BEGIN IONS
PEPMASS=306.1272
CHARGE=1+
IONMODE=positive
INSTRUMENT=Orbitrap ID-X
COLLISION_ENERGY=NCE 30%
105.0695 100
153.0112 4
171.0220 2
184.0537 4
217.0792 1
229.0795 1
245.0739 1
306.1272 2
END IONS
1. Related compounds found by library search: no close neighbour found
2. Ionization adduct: [M+H]+
3. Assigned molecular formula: C15H19N3O2S
4. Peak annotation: 184.0537 C7H10N3OS+; 153.0112 C6H5N2OS+; 105.0695 C8H9+
5. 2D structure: CNC(=O)Cn1c(CO)cnc1SCc1ccccc1C
